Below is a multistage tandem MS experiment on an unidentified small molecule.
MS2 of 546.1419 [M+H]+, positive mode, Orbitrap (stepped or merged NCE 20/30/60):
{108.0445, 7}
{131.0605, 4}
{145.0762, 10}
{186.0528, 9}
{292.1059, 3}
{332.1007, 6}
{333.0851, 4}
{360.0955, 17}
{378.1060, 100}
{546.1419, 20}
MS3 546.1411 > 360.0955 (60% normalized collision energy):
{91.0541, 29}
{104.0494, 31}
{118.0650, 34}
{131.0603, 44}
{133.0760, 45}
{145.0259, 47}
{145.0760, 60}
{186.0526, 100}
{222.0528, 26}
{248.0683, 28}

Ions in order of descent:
C25H23F3N5O4S+ -(C7H10N2O2S)-> C18H13F3N3O2+
1. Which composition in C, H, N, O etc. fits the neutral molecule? C25H22F3N5O4S
2. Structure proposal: Cc1c(-c2ccnn2C)cc(C(=O)NCc2ccc(S(C)(=O)=O)cn2)c(=O)n1-c1cccc(C(F)(F)F)c1
